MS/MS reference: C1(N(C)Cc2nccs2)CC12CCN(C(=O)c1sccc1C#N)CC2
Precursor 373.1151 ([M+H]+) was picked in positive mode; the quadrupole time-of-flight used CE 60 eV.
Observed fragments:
{"ions": [[77.039, 4], [86.007, 2], [91.055, 6], [94.066, 3], [98.006, 14], [107.991, 3], [108.081, 5], [120.081, 3], [121.089, 3], [135.986, 100], [136.113, 6], [214.032, 2]]}
